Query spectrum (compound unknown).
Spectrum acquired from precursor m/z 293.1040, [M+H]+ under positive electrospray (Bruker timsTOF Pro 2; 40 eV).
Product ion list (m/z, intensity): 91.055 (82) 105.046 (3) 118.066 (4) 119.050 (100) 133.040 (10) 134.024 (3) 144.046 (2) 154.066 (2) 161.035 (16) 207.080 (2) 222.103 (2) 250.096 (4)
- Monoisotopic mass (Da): 292.0960
- formula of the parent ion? C16H13N4O2+
- Provide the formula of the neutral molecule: C16H12N4O2
- Putative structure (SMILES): Cc1cccc(-c2nnc(-c3cnc4onc(C)c4c3)o2)c1
